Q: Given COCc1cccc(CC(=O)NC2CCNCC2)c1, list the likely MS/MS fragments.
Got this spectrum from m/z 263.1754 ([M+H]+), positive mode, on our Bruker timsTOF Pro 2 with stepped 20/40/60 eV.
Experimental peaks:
strong (>30%): 82.065 [C5H8N+] 105.070 [C8H9+] 231.150 [C14H19N2O+] 263.176 [C15H23N2O2+]
medium (5-30%): 77.039 [C6H5+] 84.081 [C5H10N+] 103.055 [C8H7+] 148.076 [C9H10NO+]
Ion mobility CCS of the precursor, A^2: 166.5
